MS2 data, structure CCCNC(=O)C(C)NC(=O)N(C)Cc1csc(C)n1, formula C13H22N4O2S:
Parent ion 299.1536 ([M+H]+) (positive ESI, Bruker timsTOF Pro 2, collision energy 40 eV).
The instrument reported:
strong (>30%): 112.022 [C5H6NS+]
medium (5-30%): 143.065 [C6H11N2S+] 169.044 [C7H9N2OS+]
weak (<5%): 70.996 86.097 [C5H12N+] 157.098 [C7H13N2O2+]
